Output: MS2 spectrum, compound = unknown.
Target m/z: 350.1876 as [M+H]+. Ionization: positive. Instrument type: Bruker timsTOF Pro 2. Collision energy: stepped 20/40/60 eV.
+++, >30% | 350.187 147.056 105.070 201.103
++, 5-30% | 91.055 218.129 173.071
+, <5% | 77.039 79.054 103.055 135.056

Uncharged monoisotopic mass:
349.1790
Which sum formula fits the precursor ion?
C21H24N3O2+
Write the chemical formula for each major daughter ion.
218.129 C12H16N3O+; 201.103 C12H13N2O+; 173.071 C10H9N2O+; 147.056 C8H7N2O+; 105.070 C8H9+; 91.055 C7H7+; 79.054 C6H7+; 77.039 C6H5+
Label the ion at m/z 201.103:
C12H13N2O+
What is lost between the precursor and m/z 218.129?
C9H8O
List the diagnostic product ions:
91.055 = benzyl/tropylium, 77.039 = phenyl
Composition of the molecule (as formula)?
C21H23N3O2
Index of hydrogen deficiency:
12
Functional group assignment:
amide, aniline nitrogen, benzene ring, piperidine
Structure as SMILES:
C1CC(NC(=O)CCc2ccccc2)CCN1c1nc2ccccc2o1
